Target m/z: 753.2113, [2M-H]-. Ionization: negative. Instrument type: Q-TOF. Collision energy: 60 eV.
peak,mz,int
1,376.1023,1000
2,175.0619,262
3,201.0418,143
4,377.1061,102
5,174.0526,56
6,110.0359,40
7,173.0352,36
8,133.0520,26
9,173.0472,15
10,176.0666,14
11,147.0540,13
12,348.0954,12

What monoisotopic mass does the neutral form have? 377.1100
What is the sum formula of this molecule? C17H14F3N5O2
Identify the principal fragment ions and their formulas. 376.1023 C17H13F3N5O2-; 201.0418 C9H5N4O2-; 175.0619 C8H7N4O-
From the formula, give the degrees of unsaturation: 12
Elucidated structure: Cc1ccc(NC(=O)c2cnn(-c3ccc(=O)[nH]n3)c2C)cc1C(F)(F)F
